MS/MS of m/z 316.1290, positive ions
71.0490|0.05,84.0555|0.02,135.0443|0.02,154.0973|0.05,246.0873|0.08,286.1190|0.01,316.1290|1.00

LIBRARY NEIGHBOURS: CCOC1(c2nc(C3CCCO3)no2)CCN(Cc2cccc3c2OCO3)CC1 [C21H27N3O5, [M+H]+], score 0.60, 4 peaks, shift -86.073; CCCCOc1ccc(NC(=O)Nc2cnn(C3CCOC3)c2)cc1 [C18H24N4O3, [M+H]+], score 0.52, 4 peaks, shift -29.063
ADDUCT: [M+H]+
FORMULA: C16H17N3O4
FRAGMENTS: 246.0873 C12H12N3O3+, 154.0973 C7H12N3O+, 71.0490 C4H7O+
SMILES: O=C(Cc1ccc2c(c1)OCO2)Nc1cnn(C2CCOC2)c1
INSTRUMENT: Orbitrap ID-X
COLLISION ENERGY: 20% (normalized)
